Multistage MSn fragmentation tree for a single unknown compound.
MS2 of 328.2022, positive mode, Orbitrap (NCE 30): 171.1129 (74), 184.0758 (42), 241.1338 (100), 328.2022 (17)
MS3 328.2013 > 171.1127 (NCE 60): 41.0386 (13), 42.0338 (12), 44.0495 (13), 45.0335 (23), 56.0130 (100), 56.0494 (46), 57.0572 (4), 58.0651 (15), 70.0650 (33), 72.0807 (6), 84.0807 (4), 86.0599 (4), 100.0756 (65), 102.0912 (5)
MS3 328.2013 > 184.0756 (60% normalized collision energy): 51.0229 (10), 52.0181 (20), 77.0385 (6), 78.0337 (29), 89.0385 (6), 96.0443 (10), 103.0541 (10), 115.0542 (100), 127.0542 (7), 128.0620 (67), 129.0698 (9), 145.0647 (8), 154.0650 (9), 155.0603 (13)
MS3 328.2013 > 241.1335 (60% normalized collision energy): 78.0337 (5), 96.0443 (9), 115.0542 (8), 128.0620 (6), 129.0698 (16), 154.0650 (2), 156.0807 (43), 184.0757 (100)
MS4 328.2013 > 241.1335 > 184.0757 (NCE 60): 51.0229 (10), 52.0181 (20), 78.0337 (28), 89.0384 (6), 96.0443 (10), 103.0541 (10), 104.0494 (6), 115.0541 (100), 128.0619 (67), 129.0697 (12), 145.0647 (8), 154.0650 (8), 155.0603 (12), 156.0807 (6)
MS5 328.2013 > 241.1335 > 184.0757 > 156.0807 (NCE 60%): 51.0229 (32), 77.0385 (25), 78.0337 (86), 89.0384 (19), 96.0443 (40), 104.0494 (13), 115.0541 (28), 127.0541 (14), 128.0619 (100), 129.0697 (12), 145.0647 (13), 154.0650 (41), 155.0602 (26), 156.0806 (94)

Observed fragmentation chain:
C19H26N3O2+ -(C11H11N)-> C8H15N2O2+
C19H26N3O2+ -(C7H16N2O)-> C12H10NO+
C19H26N3O2+ -(C4H9NO)-> C15H17N2O+ -(C3H7N)-> C12H10NO+ -(CO)-> C11H10N+
Which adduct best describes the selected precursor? [M+H]+. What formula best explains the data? C19H25N3O2. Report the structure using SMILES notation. Cn1cc(-c2ccccc2)cc1C(=O)NCCCN1CCOCC1. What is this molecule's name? 1-METHYL-N-[3-(MORPHOLIN-4-YL)PROPYL]-4-PHENYL-1H-PYRROLE-2-CARBOXAMIDE.
